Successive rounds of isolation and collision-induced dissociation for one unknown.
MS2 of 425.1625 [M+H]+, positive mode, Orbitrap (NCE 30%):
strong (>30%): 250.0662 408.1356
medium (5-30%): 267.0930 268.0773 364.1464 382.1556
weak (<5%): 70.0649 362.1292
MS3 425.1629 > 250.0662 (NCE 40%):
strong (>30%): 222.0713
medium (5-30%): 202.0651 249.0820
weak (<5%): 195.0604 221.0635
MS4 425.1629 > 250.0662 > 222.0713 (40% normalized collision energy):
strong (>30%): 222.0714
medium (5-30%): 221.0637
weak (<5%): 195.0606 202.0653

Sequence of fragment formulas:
C22H22FN4O4+ -(C6H13N3O3)-> C16H9FNO+ -(CO)-> C15H9FN+
1. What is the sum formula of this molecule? C22H21FN4O4
2. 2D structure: NC(=O)NCCCC(NC(=O)c1cc(-c2ccc(F)cc2)nc2ccccc12)C(=O)O
3. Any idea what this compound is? EiM08-22274
